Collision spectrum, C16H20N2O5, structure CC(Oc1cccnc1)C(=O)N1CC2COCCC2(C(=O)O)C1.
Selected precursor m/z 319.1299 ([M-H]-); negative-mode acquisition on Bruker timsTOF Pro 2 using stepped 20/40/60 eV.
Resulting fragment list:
93.0456, 15 | 94.0306, 89 C5H4NO- | 97.0663, 10 C6H9O- | 98.0064, 3 | 165.0656, 17 C8H9N2O2- | 165.0702, 3 | 203.1180, 19 C12H15N2O- | 319.1313, 100 C16H19N2O5-.
CCS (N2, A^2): 176.1
